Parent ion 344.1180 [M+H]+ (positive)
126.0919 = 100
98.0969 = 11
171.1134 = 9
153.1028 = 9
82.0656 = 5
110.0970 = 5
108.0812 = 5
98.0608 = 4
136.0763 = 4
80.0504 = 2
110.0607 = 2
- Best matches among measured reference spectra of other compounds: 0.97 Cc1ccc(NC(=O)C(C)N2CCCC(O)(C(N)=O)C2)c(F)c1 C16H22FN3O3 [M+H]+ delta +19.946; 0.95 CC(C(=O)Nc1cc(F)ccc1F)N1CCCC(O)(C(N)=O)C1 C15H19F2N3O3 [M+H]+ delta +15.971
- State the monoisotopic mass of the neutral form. 343.1099
- Which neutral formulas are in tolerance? C15H19ClFN3O3 (+2.4 ppm), C12H19F2NO8 (+8.3 ppm), C14H27Cl2NO2S (-9.4 ppm); 69 CHNOPSFCl formulas within 10 ppm
- Proposed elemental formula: C15H19ClFN3O3
- Major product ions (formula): 171.1134 C8H15N2O2+; 153.1028 C8H13N2O+; 126.0919 C7H12NO+; 98.0969 C6H12N+; 82.0656 C5H8N+
- Index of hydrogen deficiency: 7
- Structural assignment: CC(C(=O)Nc1cc(Cl)ccc1F)N1CCCC(O)(C(N)=O)C1
- Which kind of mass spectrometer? Bruker timsTOF Pro 2
- Which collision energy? 60 eV
- Collision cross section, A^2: 182.6
